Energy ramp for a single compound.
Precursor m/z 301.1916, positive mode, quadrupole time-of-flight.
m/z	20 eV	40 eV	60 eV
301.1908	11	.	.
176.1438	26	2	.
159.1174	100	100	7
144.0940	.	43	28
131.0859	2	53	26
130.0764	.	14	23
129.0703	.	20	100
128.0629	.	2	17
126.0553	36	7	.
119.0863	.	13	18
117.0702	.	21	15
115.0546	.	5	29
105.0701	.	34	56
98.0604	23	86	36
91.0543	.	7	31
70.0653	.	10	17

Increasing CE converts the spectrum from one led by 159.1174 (C12H15+) to one led by 129.0703 (C10H9+).
Question: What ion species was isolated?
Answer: [M+H]+
Question: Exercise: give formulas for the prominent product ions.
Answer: 176.1438 C12H18N+, 159.1174 C12H15+, 144.0940 C11H12+, 131.0859 C10H11+, 129.0703 C10H9+, 128.0629 C10H8+, 126.0553 C6H8NO2+, 119.0863 C9H11+
Question: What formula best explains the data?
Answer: C18H24N2O2
Question: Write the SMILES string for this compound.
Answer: Cc1ccc2c(c1)CN(C(=O)CN1CCCC1=O)C(C)(C)C2
